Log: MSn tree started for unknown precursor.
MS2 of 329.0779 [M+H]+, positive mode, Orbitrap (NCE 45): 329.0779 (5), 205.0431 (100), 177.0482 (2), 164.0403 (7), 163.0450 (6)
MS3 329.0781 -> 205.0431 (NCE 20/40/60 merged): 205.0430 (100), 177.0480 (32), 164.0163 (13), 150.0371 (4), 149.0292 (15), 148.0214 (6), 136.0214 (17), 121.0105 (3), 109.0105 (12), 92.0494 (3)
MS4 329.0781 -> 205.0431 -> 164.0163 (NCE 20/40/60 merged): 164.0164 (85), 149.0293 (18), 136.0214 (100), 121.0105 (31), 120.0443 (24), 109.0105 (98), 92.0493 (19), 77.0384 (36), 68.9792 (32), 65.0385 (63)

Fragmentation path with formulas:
C17H17N2OS2+ -(C7H8S)-> C10H9N2OS+ -(C2H3N)-> C8H6NOS+
What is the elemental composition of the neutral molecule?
C17H16N2OS2
Best-matching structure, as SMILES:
Cc1ccc(SCC(=O)Nc2ccc3nc(C)sc3c2)cc1
